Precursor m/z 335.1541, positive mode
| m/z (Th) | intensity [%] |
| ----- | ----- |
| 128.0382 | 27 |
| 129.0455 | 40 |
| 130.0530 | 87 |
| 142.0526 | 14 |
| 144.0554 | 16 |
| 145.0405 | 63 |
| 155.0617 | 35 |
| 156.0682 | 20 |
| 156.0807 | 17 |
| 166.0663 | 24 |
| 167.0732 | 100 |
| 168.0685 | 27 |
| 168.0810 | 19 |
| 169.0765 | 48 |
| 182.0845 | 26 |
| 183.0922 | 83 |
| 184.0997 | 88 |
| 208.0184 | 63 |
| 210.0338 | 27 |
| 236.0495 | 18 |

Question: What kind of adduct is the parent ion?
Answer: [M+H]+
Question: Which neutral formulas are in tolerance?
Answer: C11H25F2N2O5P (-0.3 ppm), C16H22N4O2S (+1.4 ppm), C9H19FN10OS (+6.0 ppm); 53 CHNOPSFCl formulas within 10 ppm
Question: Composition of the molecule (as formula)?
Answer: C16H22N4O2S
Question: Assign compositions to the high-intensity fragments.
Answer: 208.0184 C8H6N3O2S+; 184.0997 C12H12N2+; 183.0922 C12H11N2+; 169.0765 C11H9N2+; 167.0732 C12H9N+; 155.0617 C10H7N2+; 130.0530 C8H6N2+; 129.0455 C8H5N2+
Question: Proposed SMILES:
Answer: N#Cc1cc(S(N)(=O)=O)ccc1N1CCC(N2CCCC2)CC1
Question: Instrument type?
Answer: Bruker timsTOF Pro 2
Question: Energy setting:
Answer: 60 eV
Question: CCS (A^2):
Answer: 179.1
